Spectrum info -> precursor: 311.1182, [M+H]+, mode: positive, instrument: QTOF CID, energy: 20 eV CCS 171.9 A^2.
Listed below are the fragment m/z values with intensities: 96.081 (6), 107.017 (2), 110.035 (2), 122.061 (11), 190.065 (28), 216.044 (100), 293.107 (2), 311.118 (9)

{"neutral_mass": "310.1100", "formula": "C13H18N4O3S", "smiles": "Cc1cc(C)c(C(=O)Nc2ccn(CCS(C)(=O)=O)n2)[nH]1"}
